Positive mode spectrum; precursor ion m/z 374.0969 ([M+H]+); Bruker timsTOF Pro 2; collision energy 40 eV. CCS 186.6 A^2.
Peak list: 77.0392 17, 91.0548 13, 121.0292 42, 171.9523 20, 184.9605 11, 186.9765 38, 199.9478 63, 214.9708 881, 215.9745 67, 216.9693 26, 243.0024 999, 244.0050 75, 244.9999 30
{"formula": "C16H24BrNO4", "smiles": "c1c(CNCC2(O)CCOCC2)cc(OCC)c(OC)c1Br"}
